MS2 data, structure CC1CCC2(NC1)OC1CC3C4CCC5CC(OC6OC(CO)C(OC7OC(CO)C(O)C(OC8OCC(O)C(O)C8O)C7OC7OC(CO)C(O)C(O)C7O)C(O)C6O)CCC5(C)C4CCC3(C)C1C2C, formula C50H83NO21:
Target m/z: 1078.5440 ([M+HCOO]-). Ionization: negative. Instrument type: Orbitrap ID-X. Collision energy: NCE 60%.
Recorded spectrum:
strong (>30%): 71.013 85.029 101.024 113.024
medium (5-30%): 59.013 69.034 73.029 83.013 86.001 87.008 89.024 95.013 97.029 99.008 112.016 125.024 143.035 161.045
